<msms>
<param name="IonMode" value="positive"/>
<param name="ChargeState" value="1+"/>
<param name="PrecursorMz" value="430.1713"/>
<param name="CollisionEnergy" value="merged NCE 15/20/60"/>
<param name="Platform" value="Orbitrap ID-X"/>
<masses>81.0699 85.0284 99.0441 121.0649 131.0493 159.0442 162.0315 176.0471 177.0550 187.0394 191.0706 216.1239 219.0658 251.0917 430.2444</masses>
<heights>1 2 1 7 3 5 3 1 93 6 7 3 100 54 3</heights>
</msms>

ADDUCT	[M+NH4]+
FORMULA	C19H24O10
FRAGMENTS	251.0917 C13H15O5+, 219.0658 C12H11O4+, 191.0706 C11H11O3+, 187.0394 C11H7O3+, 177.0550 C10H9O3+, 159.0442 C10H7O2+, 121.0649 C8H9O+
SMILES	COC(=O)CCc1cc2ccoc2c(OC)c1OC1OC(CO)C(O)C(O)C1O
NAME	Cnidioside B methyl ester
